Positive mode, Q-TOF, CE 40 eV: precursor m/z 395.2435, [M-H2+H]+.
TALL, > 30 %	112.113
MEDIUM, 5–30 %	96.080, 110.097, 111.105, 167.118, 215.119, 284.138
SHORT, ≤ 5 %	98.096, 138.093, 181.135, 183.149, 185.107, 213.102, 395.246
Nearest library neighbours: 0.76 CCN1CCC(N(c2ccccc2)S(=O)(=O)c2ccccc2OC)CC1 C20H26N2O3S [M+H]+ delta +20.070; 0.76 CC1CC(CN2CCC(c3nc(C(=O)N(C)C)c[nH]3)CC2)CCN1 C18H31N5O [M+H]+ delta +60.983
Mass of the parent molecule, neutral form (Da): 396.2525
What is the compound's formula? C23H32N4O2
Q: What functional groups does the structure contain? amide, tertiary amine, benzene ring, morpholine, pyrrolidine, pyrazole
Compound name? 1-[3-(3,5-dimethyl-1-phenyl-1H-pyrazol-4-yl)morpholin-4-yl]-2-(3,3-dimethylpyrrolidin-1-yl)ethan-1-one
Suggested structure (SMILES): CC1(C)CCN(CC(=O)N2CCOCC2c2c(C)nn(-c3ccccc3)c2C)C1
